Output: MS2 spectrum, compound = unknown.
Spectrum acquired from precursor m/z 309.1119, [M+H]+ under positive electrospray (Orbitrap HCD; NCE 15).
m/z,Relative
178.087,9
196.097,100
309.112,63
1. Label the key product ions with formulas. 178.087 C10H12NO2+
2. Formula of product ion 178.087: C10H12NO2+
3. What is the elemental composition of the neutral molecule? C14H17ClN4O2
4. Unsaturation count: 8
5. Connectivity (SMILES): Cc1[nH]nc(NC(=O)c2cccn(CC(C)C)c2=O)c1Cl
